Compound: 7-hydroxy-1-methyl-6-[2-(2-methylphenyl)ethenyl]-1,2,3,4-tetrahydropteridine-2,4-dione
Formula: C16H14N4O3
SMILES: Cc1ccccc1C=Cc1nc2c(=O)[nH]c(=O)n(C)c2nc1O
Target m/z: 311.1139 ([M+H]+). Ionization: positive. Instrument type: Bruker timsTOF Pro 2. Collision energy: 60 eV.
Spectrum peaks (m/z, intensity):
# above 30% of base peak
115.055 [C9H7+]; 117.071 [C9H9+]; 127.055; 128.063; 129.070; 144.082; 154.067; 156.082
# 5-30%
91.055 [C7H7+]; 116.050; 130.066; 142.065; 143.073; 153.058; 155.061; 168.067; 169.076; 181.076; 210.067; 224.083
